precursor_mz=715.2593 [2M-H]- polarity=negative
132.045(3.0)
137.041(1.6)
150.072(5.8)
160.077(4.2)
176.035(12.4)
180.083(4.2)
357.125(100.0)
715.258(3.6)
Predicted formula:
C19H19FN2O4
Parent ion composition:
C38H37F2N4O8-
What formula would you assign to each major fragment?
357.125 C19H18FN2O4-; 176.035 C9H6NO3-; 150.072 C9H9FN-
Identify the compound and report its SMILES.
C(NC(=O)N1CCOC(c2ccc(F)cc2)C1)c1cccc(C(=O)O)c1
Instrument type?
Bruker timsTOF Pro 2
CE:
stepped 20/40/60 eV
CCS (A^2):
263.9
